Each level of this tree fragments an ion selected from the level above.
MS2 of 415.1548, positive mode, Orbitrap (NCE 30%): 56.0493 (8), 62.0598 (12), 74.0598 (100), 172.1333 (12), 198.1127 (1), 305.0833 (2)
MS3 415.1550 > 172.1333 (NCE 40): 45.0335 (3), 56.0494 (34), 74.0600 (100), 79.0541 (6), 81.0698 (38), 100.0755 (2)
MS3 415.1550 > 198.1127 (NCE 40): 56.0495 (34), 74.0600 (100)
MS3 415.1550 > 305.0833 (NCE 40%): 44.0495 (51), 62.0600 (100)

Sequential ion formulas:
C20H29Cl2N2O3+ -(C11H11Cl2NO)-> C9H18NO2+
C20H29Cl2N2O3+ -(C10H13Cl2N)-> C10H16NO3+
{"adduct": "[M+H]+", "formula": "C20H28Cl2N2O3", "smiles": "CC(C)(CNC(=O)N1CCOC2(CCOCC2)CC1)c1ccc(Cl)c(Cl)c1"}
